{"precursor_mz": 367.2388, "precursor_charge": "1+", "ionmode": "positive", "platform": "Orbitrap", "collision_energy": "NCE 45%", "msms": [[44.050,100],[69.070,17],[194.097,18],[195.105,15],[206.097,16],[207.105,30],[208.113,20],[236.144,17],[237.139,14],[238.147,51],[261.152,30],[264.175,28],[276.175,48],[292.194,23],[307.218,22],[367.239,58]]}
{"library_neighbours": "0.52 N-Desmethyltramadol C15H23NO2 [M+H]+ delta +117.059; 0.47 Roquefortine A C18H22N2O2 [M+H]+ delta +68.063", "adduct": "[M+H]+", "neutral_mass": "366.2307", "candidate_formulas": "C23H30N2O2 (+2.2 ppm), C15H34N4O4S (+4.0 ppm), C18H31ClN6 (+4.5 ppm), C15H35ClN6S (-4.7 ppm); 16 CHNOPSFCl formulas within 5 ppm", "formula": "C23H30N2O2", "fragments": "276.175 C20H22N+; 238.147 C16H18N2+; 44.050 C2H6N+", "rdbe": "10", "class": "Alkaloids and derivatives > Ergoline and derivatives > Clavines and derivatives", "groups": "ester, tertiary amine, benzene ring, indole, piperidine", "smiles": "C=CC(C)(C)c1[nH]c2cccc3c2c1CC1C3C(OC(C)=O)C(C)CN1C", "name": "Fumigaclavine C"}
